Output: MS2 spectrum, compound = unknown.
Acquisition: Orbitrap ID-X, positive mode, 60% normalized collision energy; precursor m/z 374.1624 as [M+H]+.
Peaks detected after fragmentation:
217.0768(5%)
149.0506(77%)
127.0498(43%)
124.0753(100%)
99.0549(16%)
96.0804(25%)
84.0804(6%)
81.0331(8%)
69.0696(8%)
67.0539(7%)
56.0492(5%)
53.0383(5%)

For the [M+H]+ case the neutral comes to 374.1624 - 1.0073 = 373.1551 Da.
Accurate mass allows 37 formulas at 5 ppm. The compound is C18H20FN5O3 (+0.3 ppm, 11 rings plus double bonds).
Fragment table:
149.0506 C8H6FN2+, loss of C10H15N3O3
127.0498 C5H7N2O2+, loss of C13H14FN3O
124.0753 C7H10NO+, loss of C11H11FN4O2
99.0549 C4H7N2O+, loss of C14H14FN3O2
96.0804 C6H10N+, loss of C12H11FN4O3
84.0804 C5H10N+, loss of C13H11FN4O3; tetrahydropyridinium (piperidine type)
81.0331 C5H5O+, loss of C13H16FN5O2
69.0696 C5H9+, loss of C13H12FN5O3
67.0539 C5H7+, loss of C13H14FN5O3
Structure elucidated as O=C(CN1CCCC(c2nc(-c3ccc(F)cc3)no2)C1)N1CCNC1=O; its formula is C18H20FN5O3.
